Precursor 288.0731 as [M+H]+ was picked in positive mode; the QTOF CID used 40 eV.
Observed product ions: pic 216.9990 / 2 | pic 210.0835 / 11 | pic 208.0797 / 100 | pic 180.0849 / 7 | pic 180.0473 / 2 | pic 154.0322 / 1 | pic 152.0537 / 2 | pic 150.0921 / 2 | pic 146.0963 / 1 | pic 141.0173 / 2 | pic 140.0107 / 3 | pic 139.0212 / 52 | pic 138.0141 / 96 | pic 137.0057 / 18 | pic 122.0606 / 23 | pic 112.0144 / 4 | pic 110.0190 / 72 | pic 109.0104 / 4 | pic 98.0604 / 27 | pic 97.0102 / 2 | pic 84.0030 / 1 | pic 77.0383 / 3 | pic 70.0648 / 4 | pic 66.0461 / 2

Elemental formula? C12H17NO3S2. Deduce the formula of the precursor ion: C12H18NO3S2+. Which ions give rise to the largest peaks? 208.0797 C11H14NOS+, 139.0212 C7H7OS+, 138.0141 C7H6OS+, 110.0190 C6H6S+, 98.0604 C5H8NO+. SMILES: Cc1sc(C(=O)N2CCCC2)cc1CS(C)(=O)=O.
